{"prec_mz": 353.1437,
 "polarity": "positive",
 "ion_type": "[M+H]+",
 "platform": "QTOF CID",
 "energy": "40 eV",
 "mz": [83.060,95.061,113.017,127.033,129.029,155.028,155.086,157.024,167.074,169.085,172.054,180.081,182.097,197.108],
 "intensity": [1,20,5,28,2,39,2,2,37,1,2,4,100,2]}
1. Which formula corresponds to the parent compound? C19H20N4OS
2. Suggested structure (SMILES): c1(-c2ccncc2)ccc(C(C)NC(=O)CSc2nccn2C)cc1
